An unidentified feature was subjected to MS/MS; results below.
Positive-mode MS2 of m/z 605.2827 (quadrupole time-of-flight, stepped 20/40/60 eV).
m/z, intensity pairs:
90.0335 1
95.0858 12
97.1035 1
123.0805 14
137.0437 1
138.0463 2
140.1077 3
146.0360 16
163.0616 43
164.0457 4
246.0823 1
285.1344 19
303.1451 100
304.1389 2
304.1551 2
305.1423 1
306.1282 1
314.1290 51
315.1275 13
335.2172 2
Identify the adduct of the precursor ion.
[2M+H]+
So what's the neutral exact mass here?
302.1379
State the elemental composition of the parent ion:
C30H37N8O6+
Neutral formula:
C15H18N4O3
Ring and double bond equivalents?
9
Any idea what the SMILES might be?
CC1(NC(=O)c2ccc3[nH]nnc3c2)CCCCC1C(=O)O
